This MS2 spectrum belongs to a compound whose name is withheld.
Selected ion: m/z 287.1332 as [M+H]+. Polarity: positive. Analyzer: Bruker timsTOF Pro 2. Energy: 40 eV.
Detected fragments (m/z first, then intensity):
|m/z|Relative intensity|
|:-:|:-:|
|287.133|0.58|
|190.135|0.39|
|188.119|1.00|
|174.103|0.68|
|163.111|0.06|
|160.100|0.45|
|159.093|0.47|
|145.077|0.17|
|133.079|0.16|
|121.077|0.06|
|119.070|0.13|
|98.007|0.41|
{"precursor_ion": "C15H19N4S+", "formula": "C15H18N4S", "rdbe": "9", "smiles": "CN(Cc1ccns1)c1cc(C2CC2)nc(C2CC2)n1", "name": "2,6-dicyclopropyl-N-methyl-N-[(1,2-thiazol-5-yl)methyl]pyrimidin-4-amine"}
